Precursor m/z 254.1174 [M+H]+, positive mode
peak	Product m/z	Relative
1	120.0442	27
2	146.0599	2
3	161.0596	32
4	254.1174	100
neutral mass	253.1103
formula	C16H15NO2
fragments	161.0596 C10H9O2+; 120.0442 C7H6NO+
smiles	COc1ccc(C=CC(=O)c2ccc(N)cc2)cc1
name	(2E)-1-(4-aminophenyl)-3-(4-methoxyphenyl)prop-2-en-1-one
instrument	Orbitrap ID-X
collision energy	NCE 20
